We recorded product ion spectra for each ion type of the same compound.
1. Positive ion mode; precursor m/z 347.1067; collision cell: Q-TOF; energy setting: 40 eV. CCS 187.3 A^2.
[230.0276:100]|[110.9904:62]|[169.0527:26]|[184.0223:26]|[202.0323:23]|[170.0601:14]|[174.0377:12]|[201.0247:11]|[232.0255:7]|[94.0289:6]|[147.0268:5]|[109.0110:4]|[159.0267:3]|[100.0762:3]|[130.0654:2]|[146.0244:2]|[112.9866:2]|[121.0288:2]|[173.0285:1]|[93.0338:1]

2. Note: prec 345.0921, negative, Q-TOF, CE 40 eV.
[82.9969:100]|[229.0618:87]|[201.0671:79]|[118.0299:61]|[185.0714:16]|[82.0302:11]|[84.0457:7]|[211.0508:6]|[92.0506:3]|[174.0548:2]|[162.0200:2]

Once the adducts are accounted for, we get 346.0994 from 347.1067 as [M+H]+; 346.0994 from 345.0921 as [M-H]-.
FORMULA	C17H18N2O4S
FRAGMENTS	from the [M+H]+ precursor, 230.0276 C12H8NO2S+; 202.0323 C11H8NOS+; 184.0223 C11H6NS+; 170.0601 C11H8NO+; 110.9904 C5H3OS+
SMILES	COC(=O)CCCNC(=O)c1cccc(NC(=O)c2cccs2)c1
